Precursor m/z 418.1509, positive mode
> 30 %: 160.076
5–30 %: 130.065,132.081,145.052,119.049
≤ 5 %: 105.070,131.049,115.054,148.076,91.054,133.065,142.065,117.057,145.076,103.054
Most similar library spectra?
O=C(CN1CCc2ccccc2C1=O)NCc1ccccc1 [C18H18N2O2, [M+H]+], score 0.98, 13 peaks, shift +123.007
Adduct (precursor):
[M+H]+
Give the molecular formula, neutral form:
C22H19N5O4
SMILES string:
CC1(c2cccc(-c3noc(CN4CCc5ccccc5C4=O)n3)c2)NC(=O)NC1=O
Instrument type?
Orbitrap ID-X
Energy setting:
NCE 60%
